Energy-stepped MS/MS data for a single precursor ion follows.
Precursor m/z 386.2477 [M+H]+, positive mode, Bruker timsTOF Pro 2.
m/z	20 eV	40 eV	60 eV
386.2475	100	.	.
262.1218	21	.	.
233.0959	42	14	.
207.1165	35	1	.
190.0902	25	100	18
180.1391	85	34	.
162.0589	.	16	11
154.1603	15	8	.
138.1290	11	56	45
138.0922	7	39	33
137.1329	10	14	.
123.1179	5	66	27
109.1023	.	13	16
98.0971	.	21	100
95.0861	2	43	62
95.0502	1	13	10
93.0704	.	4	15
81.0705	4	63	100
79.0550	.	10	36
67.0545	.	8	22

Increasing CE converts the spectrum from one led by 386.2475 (C19H36N3O3S+) to one led by 81.0705 (C6H9+).
Question: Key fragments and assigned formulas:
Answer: 262.1218 C10H20N3O3S+, 190.0902 C8H16NO2S+, 180.1391 C11H18NO+, 162.0589 C6H12NO2S+, 154.1603 C10H20N+, 138.1290 C9H16N+, 138.0922 C8H12NO+, 137.1329 C10H17+
Question: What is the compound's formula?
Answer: C19H35N3O3S
Question: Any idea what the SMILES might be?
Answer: CCS(=O)(=O)N1CCC(CNC(=O)N2CC3(CCCC3)C2C(C)C)CC1
